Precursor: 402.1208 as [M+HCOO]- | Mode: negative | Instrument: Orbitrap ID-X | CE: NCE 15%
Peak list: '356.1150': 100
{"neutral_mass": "357.1226", "candidate_formulas": "C20H15N5O2 (+0.1 ppm), C10H21F2N7OS2 (+2.5 ppm), C11H21ClFN5O5 (+3.0 ppm); 36 CHNOPSFCl formulas within 5 ppm", "formula": "C20H15N5O2", "smiles": "c1cc(C(=O)Nc2ccccc2)cc(C(=O)Nc2ccc3nncn3c2)c1"}
